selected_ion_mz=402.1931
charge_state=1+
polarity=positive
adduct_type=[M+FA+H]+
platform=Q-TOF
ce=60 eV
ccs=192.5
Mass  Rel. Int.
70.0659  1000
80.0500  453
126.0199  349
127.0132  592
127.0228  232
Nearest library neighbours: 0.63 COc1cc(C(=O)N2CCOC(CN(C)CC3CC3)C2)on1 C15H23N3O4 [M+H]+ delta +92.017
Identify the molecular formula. C19H22FN5O
Q: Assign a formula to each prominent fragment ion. 80.0500 C5H6N+; 70.0659 C4H8N+
Which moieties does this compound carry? urea, benzene ring, indole, piperidine, imidazole, aryl fluoride
What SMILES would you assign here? O=C(NCCc1c[nH]c2cc(F)ccc12)N1CCCCC1c1ncc[nH]1
Record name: N-[2-(6-fluoro-1H-indol-3-yl)ethyl]-2-(1H-imidazol-2-yl)piperidine-1-carboxamide
